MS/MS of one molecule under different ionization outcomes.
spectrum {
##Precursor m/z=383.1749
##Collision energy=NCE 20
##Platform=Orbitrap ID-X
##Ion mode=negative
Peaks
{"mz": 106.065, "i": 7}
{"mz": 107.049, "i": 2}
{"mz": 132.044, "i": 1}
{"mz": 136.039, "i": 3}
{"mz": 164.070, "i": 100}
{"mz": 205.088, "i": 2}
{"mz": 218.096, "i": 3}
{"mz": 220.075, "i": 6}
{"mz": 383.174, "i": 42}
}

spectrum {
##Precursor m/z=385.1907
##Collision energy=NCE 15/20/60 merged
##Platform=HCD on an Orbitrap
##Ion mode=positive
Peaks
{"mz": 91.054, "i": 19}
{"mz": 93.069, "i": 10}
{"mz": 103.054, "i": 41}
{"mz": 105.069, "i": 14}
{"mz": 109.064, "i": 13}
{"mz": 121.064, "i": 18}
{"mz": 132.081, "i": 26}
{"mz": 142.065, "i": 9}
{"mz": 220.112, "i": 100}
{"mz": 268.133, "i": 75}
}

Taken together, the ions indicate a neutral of 384.1822 from 383.1749 as [M-H]-; 384.1834 from 385.1907 as [M+H]+.
Q: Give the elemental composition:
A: C25H24N2O2
Q: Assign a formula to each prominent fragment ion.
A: from the [M-H]- precursor, 164.070 C9H10NO2-; 106.065 C7H8N-
Q: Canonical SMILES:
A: Cc1cccc(OCC(=O)NCC(c2ccccc2)c2c[nH]c3ccccc23)c1
